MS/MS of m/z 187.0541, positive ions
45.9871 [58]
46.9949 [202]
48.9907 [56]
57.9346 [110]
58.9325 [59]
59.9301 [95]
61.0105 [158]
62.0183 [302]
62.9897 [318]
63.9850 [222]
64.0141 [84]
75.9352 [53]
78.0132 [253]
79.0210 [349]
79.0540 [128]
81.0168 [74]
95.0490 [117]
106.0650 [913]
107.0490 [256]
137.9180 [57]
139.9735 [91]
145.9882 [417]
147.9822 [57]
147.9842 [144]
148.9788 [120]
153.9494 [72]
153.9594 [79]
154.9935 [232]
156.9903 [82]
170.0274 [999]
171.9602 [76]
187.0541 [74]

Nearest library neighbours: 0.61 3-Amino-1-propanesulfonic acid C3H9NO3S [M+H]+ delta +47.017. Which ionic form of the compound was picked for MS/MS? [M+H]+. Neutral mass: 186.0463. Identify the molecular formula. C7H10N2O2S. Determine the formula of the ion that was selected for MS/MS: C7H11N2O2S+. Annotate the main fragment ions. 170.0274 C7H8NO2S+, 106.0650 C7H8N+, 79.0540 C6H7+, 63.9850 H2NOS+. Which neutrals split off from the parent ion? H3N (ammonia) to 170.0274. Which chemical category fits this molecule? Benzenoids > Benzene and substituted derivatives > Benzenesulfonamides. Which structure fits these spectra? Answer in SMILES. NCc1ccc(S(N)(=O)=O)cc1. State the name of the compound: mafenide. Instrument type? Orbitrap ID-X. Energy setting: stepped or merged NCE 15/20/60.
